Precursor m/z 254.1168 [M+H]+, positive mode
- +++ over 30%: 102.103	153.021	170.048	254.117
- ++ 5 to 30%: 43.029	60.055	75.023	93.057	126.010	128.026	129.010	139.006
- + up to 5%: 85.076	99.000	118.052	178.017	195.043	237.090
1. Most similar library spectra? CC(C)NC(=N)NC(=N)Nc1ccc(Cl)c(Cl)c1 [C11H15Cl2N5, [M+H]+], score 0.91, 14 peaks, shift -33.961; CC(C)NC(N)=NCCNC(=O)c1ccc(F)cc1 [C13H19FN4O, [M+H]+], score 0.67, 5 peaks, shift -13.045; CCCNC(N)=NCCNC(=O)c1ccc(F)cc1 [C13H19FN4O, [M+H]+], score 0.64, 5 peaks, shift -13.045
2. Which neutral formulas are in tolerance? C11H16ClN5 (+0.4 ppm), C11H15F4NO (+2.2 ppm), C7H17FN5O2P (-3.4 ppm); 9 CHNOPSFCl formulas within 5 ppm
3. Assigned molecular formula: C11H16ClN5
4. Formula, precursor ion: C11H17ClN5+
5. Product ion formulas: 170.048 C7H9ClN3+; 153.021 C7H6ClN2+; 128.026 C6H7ClN+; 60.055 CH6N3+; 43.029 CH3N2+
6. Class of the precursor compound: Guanidines
7. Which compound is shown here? chlorguanide
8. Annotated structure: CC(C)N=C(N)N=C(N)Nc1ccc(Cl)cc1
9. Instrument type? Orbitrap ID-X, MSn scans merged into one pseudo-MS2
10. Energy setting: NCE 20/30/40/60 merged
